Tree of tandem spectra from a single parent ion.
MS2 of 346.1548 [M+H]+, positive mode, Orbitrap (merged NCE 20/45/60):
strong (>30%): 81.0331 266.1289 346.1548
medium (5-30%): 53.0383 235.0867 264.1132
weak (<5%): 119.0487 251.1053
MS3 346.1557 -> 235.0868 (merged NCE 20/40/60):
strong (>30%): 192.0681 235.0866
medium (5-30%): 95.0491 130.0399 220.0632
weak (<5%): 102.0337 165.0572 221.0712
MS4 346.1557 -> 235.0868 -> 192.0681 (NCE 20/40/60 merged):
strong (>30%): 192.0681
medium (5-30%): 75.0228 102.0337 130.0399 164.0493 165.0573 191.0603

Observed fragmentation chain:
C21H20N3O2+ -(C6H9NO)-> C15H11N2O+ -(C2H3O)-> C13H8N2+
FORMULA: C21H19N3O2
NAME: N-[(FURAN-2-YL)METHYL]-2-(4-METHOXYPHENYL)-N-METHYLQUINAZOLIN-4-AMINE
SMILES: COc1ccc(-c2nc(N(C)Cc3ccco3)c3ccccc3n2)cc1
